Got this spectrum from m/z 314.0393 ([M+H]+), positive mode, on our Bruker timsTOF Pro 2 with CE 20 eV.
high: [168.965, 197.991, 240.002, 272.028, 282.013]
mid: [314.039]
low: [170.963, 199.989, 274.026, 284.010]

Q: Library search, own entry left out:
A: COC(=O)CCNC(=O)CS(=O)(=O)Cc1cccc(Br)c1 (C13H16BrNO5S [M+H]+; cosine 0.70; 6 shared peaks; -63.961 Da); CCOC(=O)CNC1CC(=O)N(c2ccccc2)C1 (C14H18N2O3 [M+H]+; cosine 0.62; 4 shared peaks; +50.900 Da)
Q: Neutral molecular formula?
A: C13H16BrNO3
Q: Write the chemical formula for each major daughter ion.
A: 282.013 C12H13BrNO2+; 197.991 C8H9BrN+; 168.965 C7H6Br+
Q: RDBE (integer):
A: 6
Q: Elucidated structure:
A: c1ccc(CN(CCC(=O)OC)C(C)=O)cc1Br
